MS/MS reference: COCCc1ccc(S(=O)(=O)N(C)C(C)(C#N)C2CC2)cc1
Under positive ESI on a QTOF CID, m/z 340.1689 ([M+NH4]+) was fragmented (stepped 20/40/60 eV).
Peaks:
high (>30%):
77.0396 [C6H5+], 91.0550 [C7H7+], 94.0667 [C6H8N+], 119.0733, 198.0574 [C9H12NO2S+], 199.0441 [C9H11O3S+]
mid (5-30%):
103.0575, 323.1375
low (<5%):
199.0397
CCS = 265.0
